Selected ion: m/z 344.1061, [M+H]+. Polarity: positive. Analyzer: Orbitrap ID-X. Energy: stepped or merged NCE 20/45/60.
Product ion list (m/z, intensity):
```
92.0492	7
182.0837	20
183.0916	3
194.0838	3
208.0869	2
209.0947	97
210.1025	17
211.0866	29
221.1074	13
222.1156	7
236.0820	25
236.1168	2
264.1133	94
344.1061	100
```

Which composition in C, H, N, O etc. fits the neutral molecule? C17H17N3O3S. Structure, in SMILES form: CS(=O)(=O)CCC(=O)Nc1ccc(-n2cnc3ccccc32)cc1.
